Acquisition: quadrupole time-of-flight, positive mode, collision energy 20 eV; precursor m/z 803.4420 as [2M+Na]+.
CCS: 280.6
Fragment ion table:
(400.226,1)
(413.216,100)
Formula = C20H30N4O4
Fragments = 413.216 C20H30N4NaO4+
Rdbe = 8
